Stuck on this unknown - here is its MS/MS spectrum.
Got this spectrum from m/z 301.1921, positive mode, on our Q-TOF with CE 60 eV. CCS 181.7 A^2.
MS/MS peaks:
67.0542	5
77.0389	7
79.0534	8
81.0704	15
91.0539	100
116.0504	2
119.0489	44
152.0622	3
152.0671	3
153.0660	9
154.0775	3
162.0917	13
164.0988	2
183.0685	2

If [M+H-CH3OH]+ is correct, the neutral compound is 301.1921 + 31.0189 = 332.2110 Da.
Within 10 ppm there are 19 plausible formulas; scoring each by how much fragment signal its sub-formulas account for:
C12H28N8OS +1.1 ppm, 95%
C19H28N2O3 +3.1 ppm, 98%
C14H29ClN6O +5.7 ppm, 94%
C13H29N6O2P +6.3 ppm, 96%
C12H25FN8O2 +7.8 ppm, 100%
Result: C19H28N2O3 (+3.1 ppm, RDBE 7). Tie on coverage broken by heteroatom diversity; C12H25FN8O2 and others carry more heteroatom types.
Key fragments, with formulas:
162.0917 C10H12NO+, loss of C8H13NO
153.0660 C7H9N2O2+, loss of C11H16
119.0489 C8H7O+, loss of C10H18N2O
91.0539 C7H7+, loss of C11H18N2O2; benzyl/tropylium
81.0704 C6H9+, loss of C12H16N2O2
79.0534 C6H7+, loss of C12H18N2O2
77.0389 C6H5+, loss of C12H20N2O2; phenyl
67.0542 C5H7+, loss of C13H18N2O2
The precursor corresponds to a C19H28N2O3 species with structure COCc1cccc(C(=O)NCCNC(=O)CC2CCCCC2)c1.
